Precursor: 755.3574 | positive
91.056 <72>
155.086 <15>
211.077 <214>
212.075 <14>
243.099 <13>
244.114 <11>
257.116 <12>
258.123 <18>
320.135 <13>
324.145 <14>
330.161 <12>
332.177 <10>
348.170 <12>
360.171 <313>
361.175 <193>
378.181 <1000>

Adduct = [2M+H]+
Formula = C22H23N3O3
Smiles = O=C(Nc1cc(C2CCOCC2)[nH]n1)c1cccc(OCc2ccccc2)c1
Instrument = Bruker timsTOF Pro 2
Collision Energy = 60 eV
Ccs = 287.6
